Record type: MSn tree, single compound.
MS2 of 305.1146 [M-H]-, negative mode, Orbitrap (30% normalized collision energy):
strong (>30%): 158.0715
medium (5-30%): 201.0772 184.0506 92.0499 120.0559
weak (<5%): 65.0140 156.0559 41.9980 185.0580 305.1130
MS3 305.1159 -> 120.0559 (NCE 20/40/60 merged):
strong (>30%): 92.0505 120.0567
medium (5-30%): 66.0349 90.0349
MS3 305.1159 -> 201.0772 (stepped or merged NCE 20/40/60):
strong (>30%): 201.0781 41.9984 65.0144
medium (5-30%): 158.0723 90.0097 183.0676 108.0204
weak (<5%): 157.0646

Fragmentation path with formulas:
C16H13N6O- -(C10H7N3O)-> C6H6N3-
C16H13N6O- -(C6H4N2)-> C10H9N4O-
formula	C16H14N6O
smiles	Nc1c(C(=O)NN=Cc2cccnc2)cnn1-c1ccccc1
